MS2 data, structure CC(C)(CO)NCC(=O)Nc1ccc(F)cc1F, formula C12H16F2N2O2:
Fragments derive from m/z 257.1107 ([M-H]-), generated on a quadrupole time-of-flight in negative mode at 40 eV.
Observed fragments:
30-100%: 128.032 [C6H4F2N-]. 5-30%: 88.020, 91.020, 108.026, 116.015, 136.021 [C7H3FNO-]. 0-5%: 108.021.
Ion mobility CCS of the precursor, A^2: 156.6
